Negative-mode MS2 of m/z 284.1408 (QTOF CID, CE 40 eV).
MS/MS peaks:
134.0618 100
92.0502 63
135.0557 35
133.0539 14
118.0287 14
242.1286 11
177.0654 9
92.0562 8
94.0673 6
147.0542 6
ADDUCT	[M-H]-
NEUTRAL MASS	285.1477
PRECURSOR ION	C16H18N3O2-
FRAGMENTS	242.1286 C14H16N3O-; 177.0654 C9H9N2O2-; 135.0557 C7H7N2O-; 134.0618 C8H8NO-; 133.0539 C8H7NO-; 118.0287 C7H4NO-; 94.0673 C6H8N-; 92.0502 C6H6N-
NEUTRAL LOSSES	C2H2O (ketene) to 242.1286
FORMULA	C16H19N3O2
RDBE	9
GROUPS	amide, benzene ring
SMILES	CC(=O)Nc1cccc(C(=O)NCc2ccc(C)n2C)c1
NAME	N-[(1,5-dimethyl-1H-pyrrol-2-yl)methyl]-3-acetamidobenzamide
